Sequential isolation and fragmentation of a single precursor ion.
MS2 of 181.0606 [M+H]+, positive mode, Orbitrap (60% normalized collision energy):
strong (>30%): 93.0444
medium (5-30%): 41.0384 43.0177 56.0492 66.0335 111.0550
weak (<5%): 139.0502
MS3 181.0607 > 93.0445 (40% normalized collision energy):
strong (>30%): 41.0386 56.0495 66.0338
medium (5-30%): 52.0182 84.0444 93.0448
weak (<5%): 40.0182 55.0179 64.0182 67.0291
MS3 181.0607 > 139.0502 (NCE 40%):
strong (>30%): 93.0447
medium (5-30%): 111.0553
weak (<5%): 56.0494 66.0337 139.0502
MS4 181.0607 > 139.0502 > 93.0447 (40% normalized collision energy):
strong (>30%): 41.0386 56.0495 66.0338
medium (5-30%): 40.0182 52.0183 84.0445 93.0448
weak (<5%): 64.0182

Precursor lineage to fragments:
C8H9N2O3+ -(C3H4O3)-> C5H5N2+
C8H9N2O3+ -(C2H2O)-> C6H7N2O2+ -(CH2O2)-> C5H5N2+
1. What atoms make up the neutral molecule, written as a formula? C8H8N2O3
2. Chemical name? 6-Acetamidopicolinic acid
3. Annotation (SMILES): CC(=O)Nc1cccc(C(=O)O)n1
